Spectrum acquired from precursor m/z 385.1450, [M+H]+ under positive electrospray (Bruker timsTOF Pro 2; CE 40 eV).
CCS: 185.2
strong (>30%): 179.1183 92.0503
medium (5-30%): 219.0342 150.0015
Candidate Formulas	C18H20N6O2S (+2.3 ppm), C16H22FN4O4P (+3.8 ppm), C12H23Cl2FN8O (+5.6 ppm), C11H21FN6O8 (-7.2 ppm), C12H25ClN6O4S (+8.0 ppm); 126 CHNOPSFCl formulas within 10 ppm
Formula	C18H20N6O2S
Fragments	219.0342 C9H7N4OS+; 179.1183 C10H15N2O+; 92.0503 C6H6N+
Groups	methoxy; tertiary amine; pyridine; thiophene; pyrimidine
Smiles	COCCN(Cc1cccnc1)Cc1nnc2n(C)c(=O)c3sccc3n12
